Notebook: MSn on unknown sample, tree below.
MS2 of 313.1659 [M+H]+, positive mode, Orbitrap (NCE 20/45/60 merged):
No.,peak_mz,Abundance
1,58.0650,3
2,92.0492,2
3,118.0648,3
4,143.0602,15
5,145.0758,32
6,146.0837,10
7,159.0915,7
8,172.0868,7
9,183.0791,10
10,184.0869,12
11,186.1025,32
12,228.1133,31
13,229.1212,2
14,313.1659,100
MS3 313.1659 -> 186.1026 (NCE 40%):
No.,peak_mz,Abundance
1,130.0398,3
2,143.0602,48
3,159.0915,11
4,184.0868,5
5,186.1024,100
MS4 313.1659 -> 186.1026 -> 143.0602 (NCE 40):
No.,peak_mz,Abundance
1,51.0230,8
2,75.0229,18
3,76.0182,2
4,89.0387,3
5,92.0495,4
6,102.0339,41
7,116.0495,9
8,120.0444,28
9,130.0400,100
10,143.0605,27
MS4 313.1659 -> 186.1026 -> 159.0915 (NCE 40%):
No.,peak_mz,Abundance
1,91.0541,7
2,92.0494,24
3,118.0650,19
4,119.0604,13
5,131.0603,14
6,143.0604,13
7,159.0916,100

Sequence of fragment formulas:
C17H21N4O2+ -(C6H9NO2)-> C11H12N3+ -(C2H5N)-> C9H7N2+
C17H21N4O2+ -(C6H9NO2)-> C11H12N3+ -(CHN)-> C10H11N2+
Which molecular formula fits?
C17H20N4O2
Report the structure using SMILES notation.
Cc1nc2ccccc2nc1N1CCOC(C(=O)NC2CC2)C1
Proper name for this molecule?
N-cyclopropyl-4-(3-methylquinoxalin-2-yl)morpholine-2-carboxamide
